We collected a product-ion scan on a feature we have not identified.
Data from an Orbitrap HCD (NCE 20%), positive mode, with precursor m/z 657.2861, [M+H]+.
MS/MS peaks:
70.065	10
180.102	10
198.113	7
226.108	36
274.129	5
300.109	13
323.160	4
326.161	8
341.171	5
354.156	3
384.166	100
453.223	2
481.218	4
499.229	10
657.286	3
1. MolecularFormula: C30H44N2O14
2. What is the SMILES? O=C(OCOC(=O)C1CCCN1C(=O)CCCCC(=O)N1CCCC1C(=O)OCOC(=O)OC1CCOCC1)OC1CCOCC1
3. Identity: amyloid P-IN-1
